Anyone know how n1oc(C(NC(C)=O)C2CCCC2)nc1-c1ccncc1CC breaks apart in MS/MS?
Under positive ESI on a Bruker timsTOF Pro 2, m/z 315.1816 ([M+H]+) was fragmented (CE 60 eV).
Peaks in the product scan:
# MAJOR
118.0530,133.0755
# MODERATE
79.0550,81.0707,105.0462,131.0609,132.0657
# MINOR
77.0394,91.0427,96.0816,98.0973,148.0874
Ion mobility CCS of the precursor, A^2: 185.5
